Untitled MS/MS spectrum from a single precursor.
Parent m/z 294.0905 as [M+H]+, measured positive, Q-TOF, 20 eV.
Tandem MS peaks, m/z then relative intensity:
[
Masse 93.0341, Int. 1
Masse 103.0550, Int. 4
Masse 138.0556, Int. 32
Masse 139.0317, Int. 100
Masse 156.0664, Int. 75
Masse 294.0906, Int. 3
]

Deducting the [M+H]+ adduct from the precursor gives 294.0905 - 1.0073 = 293.0832 Da.
Formula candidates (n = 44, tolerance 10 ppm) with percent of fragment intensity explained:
C11H17FNO5P +1.3 ppm, 100%
C15H16ClNO3 +4.6 ppm, 100%
C14H16NO4P +5.2 ppm, 100%
The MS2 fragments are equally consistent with C15H16ClNO3 and with C14H16NO4P; C15H16ClNO3 is the formula (+4.6 ppm, RDBE 8).
My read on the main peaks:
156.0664 C7H10NO3+, loss of C8H7Cl
139.0317 C8H8Cl+, loss of C7H9NO3
138.0556 C7H8NO2+, loss of C8H9ClO
103.0550 C8H7+, loss of C7H10ClNO3
Parts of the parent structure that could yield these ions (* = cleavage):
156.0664 *NC(=O)c1oc(CO)cc1C
139.0317 *C(C)c1ccc(Cl)cc1
138.0556 *Cc1cc(C)c(C(=O)N*)o1
103.0550 *c1ccc(C(*)C)cc1
This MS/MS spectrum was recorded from C(=O)(NC(C)c1ccc(Cl)cc1)c1oc(CO)cc1C, which has the formula C15H16ClNO3.
